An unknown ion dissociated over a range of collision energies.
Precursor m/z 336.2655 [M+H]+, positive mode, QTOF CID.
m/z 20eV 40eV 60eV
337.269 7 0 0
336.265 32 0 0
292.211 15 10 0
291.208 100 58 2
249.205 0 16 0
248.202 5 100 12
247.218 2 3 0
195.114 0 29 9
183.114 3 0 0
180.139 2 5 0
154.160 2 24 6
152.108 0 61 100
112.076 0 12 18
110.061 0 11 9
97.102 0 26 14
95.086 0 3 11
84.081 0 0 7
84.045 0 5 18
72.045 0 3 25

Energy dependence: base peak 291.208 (C17H27N2O2+) at low CE -> 152.108 (C9H14NO+) at high CE.
Fragments: 291.208 C17H27N2O2+; 248.202 C16H26NO+; 195.114 C10H15N2O2+; 154.160 C10H20N+; 152.108 C9H14NO+; 112.076 C6H10NO+; 110.061 C6H8NO+; 97.102 C7H13+
Formula: C19H33N3O2
Smiles: C=CCN(CC1CCCCC1)C(=O)C1CCN(C(=O)N(C)C)CC1
